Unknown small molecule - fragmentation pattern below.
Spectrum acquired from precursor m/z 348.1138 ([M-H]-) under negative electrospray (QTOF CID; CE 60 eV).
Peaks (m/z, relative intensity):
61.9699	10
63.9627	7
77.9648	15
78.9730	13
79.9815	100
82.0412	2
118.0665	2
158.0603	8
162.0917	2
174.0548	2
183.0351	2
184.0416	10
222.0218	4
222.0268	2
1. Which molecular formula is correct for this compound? C15H19N5O3S
2. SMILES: Cc1cc(C(=O)N2CCn3c(C)nnc3C2)cc(S(N)(=O)=O)c1C
